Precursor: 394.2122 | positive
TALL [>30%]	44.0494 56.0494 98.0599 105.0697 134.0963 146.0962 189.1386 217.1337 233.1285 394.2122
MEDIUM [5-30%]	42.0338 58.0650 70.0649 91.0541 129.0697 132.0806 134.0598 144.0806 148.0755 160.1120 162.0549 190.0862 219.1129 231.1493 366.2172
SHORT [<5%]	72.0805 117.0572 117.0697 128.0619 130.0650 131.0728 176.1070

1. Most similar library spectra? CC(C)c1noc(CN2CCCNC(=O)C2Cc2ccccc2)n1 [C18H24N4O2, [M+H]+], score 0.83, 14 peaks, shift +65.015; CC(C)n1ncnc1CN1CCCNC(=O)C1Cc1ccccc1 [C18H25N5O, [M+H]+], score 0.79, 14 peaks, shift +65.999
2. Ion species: [M+H]+
3. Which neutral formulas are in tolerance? C21H29F2N3S (-0.3 ppm), C20H31ClF3NO (+0.8 ppm), C23H27N3O3 (-0.8 ppm), C18H36ClN3S2 (+2.6 ppm); 31 CHNOPSFCl formulas within 5 ppm
4. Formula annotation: C23H27N3O3
5. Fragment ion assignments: 233.1285 C13H17N2O2+; 217.1337 C13H17N2O+; 189.1386 C12H17N2+; 146.0962 C10H12N+; 105.0697 C8H9+
6. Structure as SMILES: O=C1NCCCN(CCC(=O)N2CCOc3ccccc32)C1Cc1ccccc1
7. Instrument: Orbitrap ID-X, MSn scans merged into one pseudo-MS2
8. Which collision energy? merged NCE 15/20/30/40/60
